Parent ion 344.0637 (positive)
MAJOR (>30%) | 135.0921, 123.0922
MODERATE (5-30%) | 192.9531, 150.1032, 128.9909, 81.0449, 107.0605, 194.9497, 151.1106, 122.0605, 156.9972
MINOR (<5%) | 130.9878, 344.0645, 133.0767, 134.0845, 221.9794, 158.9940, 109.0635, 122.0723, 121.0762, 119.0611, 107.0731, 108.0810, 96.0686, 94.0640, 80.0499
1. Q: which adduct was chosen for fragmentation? [M+H]+
2. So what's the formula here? C14H15ClFN3O2S
3. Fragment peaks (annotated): 192.9531 C6H3ClFO2S+, 135.0921 C8H11N2+, 128.9909 C6H3ClF+, 123.0922 C7H11N2+, 107.0605 C6H7N2+, 81.0449 C4H5N2+
4. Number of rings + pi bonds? 8
5. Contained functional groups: sulfonamide; benzene ring; pyrazole; aryl fluoride; aryl chloride
6. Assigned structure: O=S(=O)(NCc1cnn2c1CCCC2)c1cc(F)ccc1Cl
7. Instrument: Bruker timsTOF Pro 2
8. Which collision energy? 40 eV
9. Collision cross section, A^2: 175.5
